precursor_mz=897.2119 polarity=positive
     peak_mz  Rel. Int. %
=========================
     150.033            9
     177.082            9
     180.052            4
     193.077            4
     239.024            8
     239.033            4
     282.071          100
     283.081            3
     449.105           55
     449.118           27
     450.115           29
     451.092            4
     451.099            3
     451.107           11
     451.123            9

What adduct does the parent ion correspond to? [2M+H]+
Provide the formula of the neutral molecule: C20H21FN4O3S2
IHD? 12
Functional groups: amide, sulfonamide, thioether, benzene ring, pyrazole, aryl fluoride
What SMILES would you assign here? CSc1ccccc1NC(=O)CN(C)S(=O)(=O)c1cnn(-c2ccc(F)cc2)c1C
Instrument: Bruker timsTOF Pro 2
Energy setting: 40 eV
